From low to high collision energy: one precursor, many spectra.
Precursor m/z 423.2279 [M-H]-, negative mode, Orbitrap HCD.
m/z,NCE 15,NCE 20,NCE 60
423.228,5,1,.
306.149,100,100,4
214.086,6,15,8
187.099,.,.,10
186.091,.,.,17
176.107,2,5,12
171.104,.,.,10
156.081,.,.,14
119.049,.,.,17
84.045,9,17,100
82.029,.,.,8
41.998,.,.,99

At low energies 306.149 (C20H20NO2-) dominates the spectrum; 84.045 (C4H6NO-) does so at high energies.
Determine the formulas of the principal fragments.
306.149 C20H20NO2-, 186.091 C12H12NO-, 176.107 C11H14NO-, 156.081 C11H10N-, 84.045 C4H6NO-, 41.998 CNO-
Candidate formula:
C25H32N2O4
Write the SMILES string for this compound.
COC(=O)CCCNC(=O)C(Cc1ccccc1)NC(=O)c1ccc(C(C)(C)C)cc1
